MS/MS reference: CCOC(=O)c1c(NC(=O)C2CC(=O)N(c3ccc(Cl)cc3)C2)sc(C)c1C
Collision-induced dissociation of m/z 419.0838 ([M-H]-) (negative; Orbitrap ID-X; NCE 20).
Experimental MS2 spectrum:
61.9878 2
208.0164 8
234.0222 20
237.0431 2
280.0642 82
329.0529 3
419.0836 100
